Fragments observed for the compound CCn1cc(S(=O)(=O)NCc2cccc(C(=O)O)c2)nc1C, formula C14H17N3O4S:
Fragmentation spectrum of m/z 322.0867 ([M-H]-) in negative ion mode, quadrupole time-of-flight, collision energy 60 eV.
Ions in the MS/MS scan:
30-100%: [81.046, 95.025]
5-30%: [160.019, 77.966, 188.050, 80.038, 96.033, 97.041]
